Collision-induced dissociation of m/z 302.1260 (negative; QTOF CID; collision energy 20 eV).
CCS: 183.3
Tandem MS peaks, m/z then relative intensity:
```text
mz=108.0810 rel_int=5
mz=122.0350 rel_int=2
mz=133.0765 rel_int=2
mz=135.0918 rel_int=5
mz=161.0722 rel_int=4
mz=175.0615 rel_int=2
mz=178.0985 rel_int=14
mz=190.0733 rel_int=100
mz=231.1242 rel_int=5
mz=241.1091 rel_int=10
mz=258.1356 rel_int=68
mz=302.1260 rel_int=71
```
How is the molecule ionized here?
[M-H]-
MolecularFormula:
C14H17N5O3
SMILES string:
O=C(O)Cn1cc(NC(=O)c2ccn(C3CCCC3)n2)cn1
